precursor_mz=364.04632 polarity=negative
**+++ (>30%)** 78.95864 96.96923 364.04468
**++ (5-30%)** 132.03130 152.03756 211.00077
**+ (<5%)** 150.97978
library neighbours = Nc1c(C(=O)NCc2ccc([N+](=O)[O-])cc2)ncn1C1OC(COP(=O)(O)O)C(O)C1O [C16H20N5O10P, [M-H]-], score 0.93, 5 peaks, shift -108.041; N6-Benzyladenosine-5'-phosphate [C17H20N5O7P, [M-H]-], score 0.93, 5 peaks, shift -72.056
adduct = [M-H]-
formula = C10H13FN5O7P
fragments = 152.03756 C5H3FN5-, 132.03130 C5H2N5-, 96.96923 H2O4P-, 78.95864 O3P-
diagnostic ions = 96.96923 = dihydrogen phosphate, 78.95864 = metaphosphate
class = Nucleosides, nucleotides, and analogues > Purine nucleotides > Purine ribonucleotides
smiles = Nc1nc(F)nc2c1ncn2C1OC(COP(=O)(O)O)C(O)C1O
name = fludarabine phosphate
instrument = Orbitrap ID-X
collision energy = stepped or merged NCE 20/30/60
